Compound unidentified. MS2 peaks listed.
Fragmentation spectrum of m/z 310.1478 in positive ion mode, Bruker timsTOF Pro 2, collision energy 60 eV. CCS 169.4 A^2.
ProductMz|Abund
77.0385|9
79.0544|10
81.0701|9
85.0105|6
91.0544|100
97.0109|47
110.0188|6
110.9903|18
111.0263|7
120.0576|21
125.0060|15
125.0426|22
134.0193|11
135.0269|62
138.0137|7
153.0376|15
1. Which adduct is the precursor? [M+H]+
2. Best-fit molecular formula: C16H23NO3S
3. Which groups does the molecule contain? carboxylic acid; amide; piperidine; thiophene
4. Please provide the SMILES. CC(C)c1ccsc1C(=O)N1CCCC(CCC(=O)O)C1
